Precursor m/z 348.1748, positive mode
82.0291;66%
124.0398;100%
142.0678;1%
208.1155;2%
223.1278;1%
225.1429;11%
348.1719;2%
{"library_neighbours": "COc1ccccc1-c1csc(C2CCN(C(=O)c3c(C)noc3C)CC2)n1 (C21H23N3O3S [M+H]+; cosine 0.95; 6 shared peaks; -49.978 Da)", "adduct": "[M+H]+", "candidate_formulas": "C13H20F3N7O (-1.8 ppm), C18H25N3O2S (+2.2 ppm), C20H26ClNO2 (+6.7 ppm); 51 CHNOPSFCl formulas within 10 ppm", "formula": "C18H25N3O2S", "fragments": "225.1429 C12H21N2S+; 124.0398 C6H6NO2+; 82.0291 C4H4NO+", "groups": "amide, piperidine, thiazole", "smiles": "Cc1noc(C)c1C(=O)N1CCC(c2nc(C(C)(C)C)cs2)CC1", "instrument": "Bruker timsTOF Pro 2", "collision_energy": "40 eV", "ccs": "180.1"}
